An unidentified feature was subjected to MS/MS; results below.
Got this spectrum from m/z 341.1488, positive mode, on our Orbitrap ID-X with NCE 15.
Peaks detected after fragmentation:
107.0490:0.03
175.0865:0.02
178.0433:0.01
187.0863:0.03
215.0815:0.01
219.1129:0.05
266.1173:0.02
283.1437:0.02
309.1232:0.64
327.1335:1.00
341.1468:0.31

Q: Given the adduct [M+H]+, what is the neutral mass? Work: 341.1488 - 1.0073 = 340.1415 Da.
Exam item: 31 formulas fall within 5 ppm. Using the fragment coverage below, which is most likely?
C9H18F2N8O4 -1.1 ppm, 100%
C17H22F2N2OS -1.7 ppm, 94%
C19H20N2O4 -2.3 ppm, 99%
C10H22FN6O4P -2.6 ppm, 99%
C12H20N8O2S -4.3 ppm, 100%
Candidate C19H20N2O4 preferred (-2.3 ppm, RDBE 11); candidates such as C9H18F2N8O4 achieve the same coverage only with more heteroatom kinds.
Going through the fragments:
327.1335 C18H19N2O4+, loss of CH2
309.1232 C18H17N2O3+, loss of methanol (CH4O)
219.1129 C12H15N2O2+, loss of C7H6O2
187.0863 C11H11N2O+, loss of C8H10O3
107.0490 C7H7O+, loss of C12H14N2O3
Which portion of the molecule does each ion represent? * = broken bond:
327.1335 *OC(=O)N1CCc2ccc(NC(=O)COc3ccccc3)cc2C1
309.1232 *C(=O)N1CCc2ccc(NC(=O)COc3ccccc3)cc2C1
219.1129 *CC(=O)Nc1ccc2c(c1)CN(C(*)=O)CC2
187.0863 *CC(=O)Nc1ccc2c(c1)CN(*)CC2
The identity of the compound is COC(=O)N1CCc2ccc(NC(=O)COc3ccccc3)cc2C1, formula C19H20N2O4.
